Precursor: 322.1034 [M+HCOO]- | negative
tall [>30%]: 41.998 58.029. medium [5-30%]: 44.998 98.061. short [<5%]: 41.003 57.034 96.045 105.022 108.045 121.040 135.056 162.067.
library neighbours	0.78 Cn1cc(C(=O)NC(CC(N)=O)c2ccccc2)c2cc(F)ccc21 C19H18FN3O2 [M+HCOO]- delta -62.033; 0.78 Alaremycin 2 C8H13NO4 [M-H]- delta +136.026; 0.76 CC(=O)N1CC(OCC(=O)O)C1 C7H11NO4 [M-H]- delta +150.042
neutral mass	277.1063
formula	C13H15N3O4
fragments	98.061 C5H8NO-, 58.029 C2H4NO-, 44.998 CHO2-, 41.998 CNO-, 41.003 C2HO-
groups	carboxylic acid, amide, pyridine, pyrrolidine
smiles	CC(=O)NC1CCN(C(=O)c2ccc(C(=O)O)nc2)C1
instrument	Orbitrap ID-X
collision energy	NCE 60
